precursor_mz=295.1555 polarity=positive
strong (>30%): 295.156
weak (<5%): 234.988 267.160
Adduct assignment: [M+H]+. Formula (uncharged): C17H18N4O. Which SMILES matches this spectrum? Cc1cccc(N(C)C(=O)c2cc(C)nc3n[nH]c(C)c23)c1. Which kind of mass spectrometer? Orbitrap ID-X. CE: NCE 20.
